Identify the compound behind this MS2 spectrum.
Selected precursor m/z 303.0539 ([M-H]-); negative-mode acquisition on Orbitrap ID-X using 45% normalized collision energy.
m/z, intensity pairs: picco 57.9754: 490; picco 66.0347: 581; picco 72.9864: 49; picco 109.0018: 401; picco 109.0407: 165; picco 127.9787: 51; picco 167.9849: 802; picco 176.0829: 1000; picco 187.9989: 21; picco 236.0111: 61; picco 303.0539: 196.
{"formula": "C11H11F3N4OS", "smiles": "O=C(CCCn1cccc1)Nc1nnc(C(F)(F)F)s1"}
